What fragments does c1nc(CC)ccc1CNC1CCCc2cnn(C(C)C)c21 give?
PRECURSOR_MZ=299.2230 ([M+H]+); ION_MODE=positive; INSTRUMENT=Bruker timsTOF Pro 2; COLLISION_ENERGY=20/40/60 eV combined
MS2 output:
  moz = 93.058 | int = 14 | ion = C6H7N+
  moz = 94.066 | int = 18 | ion = C6H8N+
  moz = 106.066 | int = 11 | ion = C7H8N+
  moz = 108.081 | int = 14 | ion = C7H10N+
  moz = 120.081 | int = 10 | ion = C8H10N+
  moz = 121.078 | int = 100 | ion = C7H9N2+
  moz = 122.096 | int = 71 | ion = C8H12N+
  moz = 136.088 | int = 12 | ion = C7H10N3+
  moz = 137.108 | int = 49 | ion = C8H13N2+
  moz = 163.124 | int = 28 | ion = C10H15N2+
  moz = 178.134 | int = 35 | ion = C10H16N3+
  moz = 299.224 | int = 65 | ion = C18H27N4+
Ion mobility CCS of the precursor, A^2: 168.7
